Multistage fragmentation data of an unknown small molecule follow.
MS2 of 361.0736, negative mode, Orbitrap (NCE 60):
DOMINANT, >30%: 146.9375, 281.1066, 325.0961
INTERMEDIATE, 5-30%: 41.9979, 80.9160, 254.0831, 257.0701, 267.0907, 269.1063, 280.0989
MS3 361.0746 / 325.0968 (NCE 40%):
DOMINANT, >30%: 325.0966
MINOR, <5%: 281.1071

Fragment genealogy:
C21H14ClN2O2-, minus ClH gives C21H13N2O2-
Question: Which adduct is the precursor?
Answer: [M+Cl]-
Question: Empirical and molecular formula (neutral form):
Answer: C21H14N2O2
Question: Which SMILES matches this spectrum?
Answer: c1(-c2ccc(-c3c(O)cccc3O)cc2)ccc2[nH]cc(C#N)c2c1
